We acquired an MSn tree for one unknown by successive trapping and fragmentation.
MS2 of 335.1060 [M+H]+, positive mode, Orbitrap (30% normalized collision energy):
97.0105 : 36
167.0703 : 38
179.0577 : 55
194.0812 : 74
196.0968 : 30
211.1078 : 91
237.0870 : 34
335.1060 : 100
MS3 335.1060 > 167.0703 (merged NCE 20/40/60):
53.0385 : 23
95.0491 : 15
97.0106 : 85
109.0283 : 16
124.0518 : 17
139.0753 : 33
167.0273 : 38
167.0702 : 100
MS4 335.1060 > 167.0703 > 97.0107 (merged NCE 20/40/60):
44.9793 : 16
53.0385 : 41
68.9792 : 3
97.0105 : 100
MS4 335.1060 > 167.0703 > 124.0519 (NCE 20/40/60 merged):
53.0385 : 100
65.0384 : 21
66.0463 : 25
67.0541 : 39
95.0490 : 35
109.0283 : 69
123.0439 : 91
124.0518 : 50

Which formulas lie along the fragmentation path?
C16H19N2O4S+ -(C7H8N2OS)-> C9H11O3+ -(C2H3O)-> C7H8O2+
formula: C16H18N2O4S
smiles: COc1cc(OC)c(OC)cc1C=NNC(=O)Cc1cccs1
